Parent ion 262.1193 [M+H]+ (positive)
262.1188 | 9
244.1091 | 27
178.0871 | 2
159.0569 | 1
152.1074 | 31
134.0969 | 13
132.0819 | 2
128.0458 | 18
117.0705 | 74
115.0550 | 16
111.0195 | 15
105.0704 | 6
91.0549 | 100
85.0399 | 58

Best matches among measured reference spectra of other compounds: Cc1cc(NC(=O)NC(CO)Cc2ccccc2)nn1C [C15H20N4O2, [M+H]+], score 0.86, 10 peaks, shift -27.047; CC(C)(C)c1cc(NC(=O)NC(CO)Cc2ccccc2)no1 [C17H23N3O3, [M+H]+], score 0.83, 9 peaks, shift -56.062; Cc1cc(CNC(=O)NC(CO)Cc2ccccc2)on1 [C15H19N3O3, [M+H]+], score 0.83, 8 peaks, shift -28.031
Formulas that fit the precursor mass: C13H15N3O3 (+2.6 ppm), C11H20NO4P (-3.7 ppm), C10H19ClF3NO (+5.0 ppm), C9H19F3NO2P (+5.6 ppm), C8H16ClN7O (+5.9 ppm); 15 CHNOPSFCl formulas within 10 ppm
Formula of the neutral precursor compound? C13H15N3O3
Lost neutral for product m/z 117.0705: C4H7N3O3
Please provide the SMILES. O=C(Nc1ccon1)NC(CO)Cc1ccccc1
Which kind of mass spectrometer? Bruker timsTOF Pro 2
CE: stepped 20/40/60 eV
CCS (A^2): 155.6
